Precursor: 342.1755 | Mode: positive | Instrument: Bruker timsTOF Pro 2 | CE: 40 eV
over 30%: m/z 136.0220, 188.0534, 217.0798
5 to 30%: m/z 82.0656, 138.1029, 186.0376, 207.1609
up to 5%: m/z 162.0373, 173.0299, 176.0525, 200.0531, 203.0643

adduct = [M+H]+
candidate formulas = C18H23N5S (+2.4 ppm), C20H24ClN3 (+6.9 ppm), C18H20FN5O (+8.9 ppm), C14H25F2NO6 (+9.5 ppm); 39 CHNOPSFCl formulas within 10 ppm
formula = C18H23N5S
smiles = CCCn1c(C)nnc1CN1CCCC1c1nc2ccccc2s1
